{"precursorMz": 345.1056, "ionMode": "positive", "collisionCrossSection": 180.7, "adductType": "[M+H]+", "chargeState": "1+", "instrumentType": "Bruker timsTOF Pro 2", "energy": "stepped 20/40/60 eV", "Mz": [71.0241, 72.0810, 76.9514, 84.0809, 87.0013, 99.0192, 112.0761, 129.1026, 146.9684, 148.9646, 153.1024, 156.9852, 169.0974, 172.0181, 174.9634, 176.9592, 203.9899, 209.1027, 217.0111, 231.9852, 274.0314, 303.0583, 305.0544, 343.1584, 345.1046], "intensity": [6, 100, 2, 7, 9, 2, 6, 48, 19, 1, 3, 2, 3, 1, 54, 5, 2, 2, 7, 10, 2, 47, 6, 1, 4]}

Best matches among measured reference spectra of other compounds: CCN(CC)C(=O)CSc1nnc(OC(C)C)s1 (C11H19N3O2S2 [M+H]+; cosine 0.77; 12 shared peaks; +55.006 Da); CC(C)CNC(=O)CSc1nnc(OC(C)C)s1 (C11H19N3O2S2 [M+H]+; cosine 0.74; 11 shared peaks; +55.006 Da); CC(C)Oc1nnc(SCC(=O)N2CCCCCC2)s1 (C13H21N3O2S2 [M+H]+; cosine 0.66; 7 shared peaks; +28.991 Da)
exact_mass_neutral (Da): 344.0977
Which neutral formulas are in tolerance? C13H26ClO4PS (+1.5 ppm), C13H20N4O3S2 (+1.9 ppm), C9H16F3N6O3P (+2.8 ppm), C11H25N2O4PS2 (-2.9 ppm), C12H23Cl2FN4S (-6.2 ppm); 94 CHNOPSFCl formulas within 10 ppm
Which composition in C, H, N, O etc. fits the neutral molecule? C13H20N4O3S2
Annotated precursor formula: C13H21N4O3S2+
RDB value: 6
Which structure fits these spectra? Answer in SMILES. CC(C)Oc1nnc(SCC(=O)NCC(=O)N2CCCC2)s1
Putative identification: N-[2-oxo-2-(pyrrolidin-1-yl)ethyl]-2-{[5-(propan-2-yloxy)-1,3,4-thiadiazol-2-yl]sulfanyl}acetamide
